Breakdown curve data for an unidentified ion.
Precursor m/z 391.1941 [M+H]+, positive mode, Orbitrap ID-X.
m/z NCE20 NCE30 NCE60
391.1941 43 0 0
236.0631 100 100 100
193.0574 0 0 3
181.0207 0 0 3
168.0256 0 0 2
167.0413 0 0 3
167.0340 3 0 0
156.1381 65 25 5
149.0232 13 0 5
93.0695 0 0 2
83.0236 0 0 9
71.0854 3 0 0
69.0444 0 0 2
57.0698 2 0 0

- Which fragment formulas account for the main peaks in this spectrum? 236.0631 C11H8F2N3O+, 156.1381 C9H18NO+
- What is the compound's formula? C20H24F2N4O2
- Structure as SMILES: Cn1nc(-c2ccc(F)cc2F)cc1NC(=O)N1CCCC2(CCOCC2)C1
